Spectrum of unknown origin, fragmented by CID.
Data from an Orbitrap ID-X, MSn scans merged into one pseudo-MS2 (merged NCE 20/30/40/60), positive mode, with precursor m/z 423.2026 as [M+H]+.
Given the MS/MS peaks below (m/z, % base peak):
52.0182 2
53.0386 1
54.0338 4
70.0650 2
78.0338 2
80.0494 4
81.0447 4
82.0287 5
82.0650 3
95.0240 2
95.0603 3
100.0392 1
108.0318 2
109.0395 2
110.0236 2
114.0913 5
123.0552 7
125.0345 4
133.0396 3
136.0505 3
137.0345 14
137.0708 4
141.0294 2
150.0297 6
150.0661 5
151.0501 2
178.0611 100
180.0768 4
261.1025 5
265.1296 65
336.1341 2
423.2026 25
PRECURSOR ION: C23H27N4O4+
FRAGMENTS: 265.1296 C12H17N4O3+, 178.0611 C8H8N3O2+, 137.0345 C6H5N2O2+
FORMULA: C23H26N4O4
SMILES: COc1ccc2ccccc2c1C1NC(=O)NC2=C1C(=O)N(CCN1CCOCC1)C2
